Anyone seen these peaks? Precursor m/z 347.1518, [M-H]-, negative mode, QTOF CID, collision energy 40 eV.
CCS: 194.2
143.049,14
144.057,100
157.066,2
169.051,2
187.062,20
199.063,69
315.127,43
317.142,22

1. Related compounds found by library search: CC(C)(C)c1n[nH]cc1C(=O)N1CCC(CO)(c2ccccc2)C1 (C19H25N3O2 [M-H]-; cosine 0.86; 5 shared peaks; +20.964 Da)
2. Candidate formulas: C17H29FO2S2 (-0.6 ppm), C20H20N4O2 (+1.3 ppm), C12H24N6O4S (+3.2 ppm); 61 CHNOPSFCl formulas within 10 ppm
3. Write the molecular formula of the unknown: C20H20N4O2
4. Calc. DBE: 13
5. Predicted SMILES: c1(-c2ccc(C(=O)N3CCC(CO)(c4ccccc4)C3)cc2)ncn[nH]1
